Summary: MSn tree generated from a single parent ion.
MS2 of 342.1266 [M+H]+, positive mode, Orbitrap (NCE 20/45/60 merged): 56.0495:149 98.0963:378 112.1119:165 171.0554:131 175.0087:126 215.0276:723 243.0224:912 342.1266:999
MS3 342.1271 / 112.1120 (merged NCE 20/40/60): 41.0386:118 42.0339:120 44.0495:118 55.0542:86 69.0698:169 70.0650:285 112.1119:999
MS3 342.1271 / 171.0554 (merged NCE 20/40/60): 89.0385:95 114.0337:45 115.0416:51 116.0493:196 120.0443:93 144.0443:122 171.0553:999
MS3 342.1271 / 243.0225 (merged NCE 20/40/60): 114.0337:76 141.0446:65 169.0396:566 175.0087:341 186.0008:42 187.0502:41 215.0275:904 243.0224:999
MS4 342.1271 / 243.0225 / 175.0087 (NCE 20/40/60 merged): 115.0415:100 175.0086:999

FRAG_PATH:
C18H20N3O2S+, minus C11H6N2O2S gives C7H14N+
C18H20N3O2S+, minus C8H13NOS gives C10H7N2O+
C18H20N3O2S+, minus C6H13N gives C12H7N2O2S+
FORMULA	C18H19N3O2S
SMILES	CC1CCN(C(=O)CSc2ncnc3c2oc2ccccc23)CC1
